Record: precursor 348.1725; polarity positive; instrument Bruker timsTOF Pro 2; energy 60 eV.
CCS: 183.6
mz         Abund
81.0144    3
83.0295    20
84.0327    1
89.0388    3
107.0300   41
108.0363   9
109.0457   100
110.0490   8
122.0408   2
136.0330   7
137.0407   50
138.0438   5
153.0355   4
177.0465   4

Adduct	[M+H]+
Formula	C18H22FN3O3
Smiles	CC(C)OCc1cc(C(=O)N2CCCC2c2noc(C)n2)ccc1F
